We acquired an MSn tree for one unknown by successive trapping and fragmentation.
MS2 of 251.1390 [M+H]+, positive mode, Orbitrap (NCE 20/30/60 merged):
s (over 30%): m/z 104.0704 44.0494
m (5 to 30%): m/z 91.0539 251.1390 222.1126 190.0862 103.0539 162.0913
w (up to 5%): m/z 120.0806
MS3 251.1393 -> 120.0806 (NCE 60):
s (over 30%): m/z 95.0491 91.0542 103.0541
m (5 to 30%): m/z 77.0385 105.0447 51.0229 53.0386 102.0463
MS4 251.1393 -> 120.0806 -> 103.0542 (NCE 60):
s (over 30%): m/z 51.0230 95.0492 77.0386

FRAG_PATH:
C13H19N2O3+ -(C5H9NO3)-> C8H10N+ -(H3N)-> C8H7+
FORMULA: C13H18N2O3
SMILES: COC(=O)C(C)NC(=O)C(CN)c1ccccc1
